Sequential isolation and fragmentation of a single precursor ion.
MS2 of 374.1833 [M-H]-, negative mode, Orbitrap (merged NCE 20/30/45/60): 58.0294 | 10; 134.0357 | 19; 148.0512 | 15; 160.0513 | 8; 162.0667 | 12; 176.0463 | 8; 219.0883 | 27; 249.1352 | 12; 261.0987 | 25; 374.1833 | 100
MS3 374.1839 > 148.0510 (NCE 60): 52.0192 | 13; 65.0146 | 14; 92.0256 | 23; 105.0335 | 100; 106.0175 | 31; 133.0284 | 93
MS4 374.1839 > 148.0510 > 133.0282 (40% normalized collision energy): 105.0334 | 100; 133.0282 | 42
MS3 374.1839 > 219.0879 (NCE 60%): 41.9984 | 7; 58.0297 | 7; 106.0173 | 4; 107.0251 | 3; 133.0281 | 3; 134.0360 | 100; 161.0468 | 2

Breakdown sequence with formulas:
C18H24N5O4- -(C11H18N2O3)-> C7H6N3O- -(CH3)-> C6H3N3O-
C18H24N5O4- -(C8H13NO2)-> C10H11N4O2-
Formula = C18H25N5O4
Smiles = COc1ccc(NC(=O)C2CCNC(=O)C2)c(N2CCN(C(C)=O)CC2)n1
